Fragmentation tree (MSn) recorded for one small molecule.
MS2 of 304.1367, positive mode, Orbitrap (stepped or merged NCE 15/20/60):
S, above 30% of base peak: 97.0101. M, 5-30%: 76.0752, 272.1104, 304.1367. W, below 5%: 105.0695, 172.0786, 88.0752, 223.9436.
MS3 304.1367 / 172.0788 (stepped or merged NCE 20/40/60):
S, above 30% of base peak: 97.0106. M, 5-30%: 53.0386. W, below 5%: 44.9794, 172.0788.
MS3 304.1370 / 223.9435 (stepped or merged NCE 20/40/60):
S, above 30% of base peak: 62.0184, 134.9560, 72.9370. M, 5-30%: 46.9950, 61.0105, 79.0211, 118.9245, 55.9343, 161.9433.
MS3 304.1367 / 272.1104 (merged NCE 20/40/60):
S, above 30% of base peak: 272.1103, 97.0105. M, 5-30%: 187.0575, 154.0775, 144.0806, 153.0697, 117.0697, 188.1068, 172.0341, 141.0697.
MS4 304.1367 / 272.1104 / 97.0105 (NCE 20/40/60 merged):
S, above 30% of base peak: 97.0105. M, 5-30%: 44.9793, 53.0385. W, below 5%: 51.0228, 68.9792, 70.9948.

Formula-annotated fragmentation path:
C17H22NO2S+, minus C9H8O gives C8H14NOS+
C17H22NO2S+, minus CH4O gives C16H18NOS+, minus C11H13NO gives C5H5S+
{"adduct": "[M+H]+", "formula": "C17H21NO2S", "smiles": "COCCN(Cc1ccsc1)C(=O)CCc1ccccc1"}
